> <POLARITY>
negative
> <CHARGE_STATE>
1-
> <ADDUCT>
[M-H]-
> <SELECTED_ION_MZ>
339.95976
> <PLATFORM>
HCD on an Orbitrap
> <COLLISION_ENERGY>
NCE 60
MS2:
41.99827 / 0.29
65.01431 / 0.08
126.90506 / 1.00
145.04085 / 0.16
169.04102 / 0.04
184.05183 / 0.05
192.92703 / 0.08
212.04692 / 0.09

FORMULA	C11H8IN3O2
FRAGMENTS	212.04692 C11H6N3O2-; 126.90506 I-; 41.99827 CNO-
RDBE	9
SMILES	O=C(Nc1[nH]c(=O)ncc1I)c1ccccc1
